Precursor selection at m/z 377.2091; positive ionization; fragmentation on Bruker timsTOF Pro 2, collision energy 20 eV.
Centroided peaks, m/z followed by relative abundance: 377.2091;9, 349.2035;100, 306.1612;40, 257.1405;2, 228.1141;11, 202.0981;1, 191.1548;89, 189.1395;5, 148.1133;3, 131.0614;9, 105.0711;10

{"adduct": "[M+H]+", "formula": "C21H24N6O", "name": "1-[4-(2-phenylethyl)piperazin-1-yl]-2-[4-(1H-1,2,3,4-tetrazol-1-yl)phenyl]ethan-1-one", "smiles": "C(CN1CCN(C(=O)Cc2ccc(-n3cnnn3)cc2)CC1)c1ccccc1"}
